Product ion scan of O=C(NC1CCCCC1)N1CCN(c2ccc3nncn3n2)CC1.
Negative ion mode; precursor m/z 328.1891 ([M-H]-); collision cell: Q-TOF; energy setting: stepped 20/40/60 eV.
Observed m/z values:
m/z = 119.0358; intensity = 9.7
m/z = 149.0840; intensity = 6.7
m/z = 203.1049; intensity = 100.0
CCS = 184.5
